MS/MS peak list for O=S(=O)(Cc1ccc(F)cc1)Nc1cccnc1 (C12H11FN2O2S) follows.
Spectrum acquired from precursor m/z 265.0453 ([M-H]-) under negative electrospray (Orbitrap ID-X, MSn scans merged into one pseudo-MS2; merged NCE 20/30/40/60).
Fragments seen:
m/z | Height | assignment
40.0191 | 52 | 
50.0035 | 116 | 
64.0192 | 53 | 
91.0302 | 534 | C5H3N2-
92.0380 | 1000 | C5H4N2-
93.0458 | 26 | C5H5N2-
94.0298 | 50 | 
95.0303 | 33 | C6H4F-
155.9994 | 584 | C5H4N2O2S-
201.0830 | 35 | 
265.0445 | 697 | C12H10FN2O2S-
